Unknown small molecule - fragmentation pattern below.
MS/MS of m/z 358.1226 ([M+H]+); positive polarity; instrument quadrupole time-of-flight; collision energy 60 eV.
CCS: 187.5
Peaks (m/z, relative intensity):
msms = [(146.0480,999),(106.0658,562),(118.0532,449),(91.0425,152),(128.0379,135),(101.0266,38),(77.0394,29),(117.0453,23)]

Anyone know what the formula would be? C18H19N3O3S
Does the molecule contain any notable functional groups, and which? aniline nitrogen, sulfonamide, benzene ring
Can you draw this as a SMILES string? c1(=O)cnc2cc(S(=O)(=O)Nc3ccc(CCCC)cc3)ccc2[nH]1
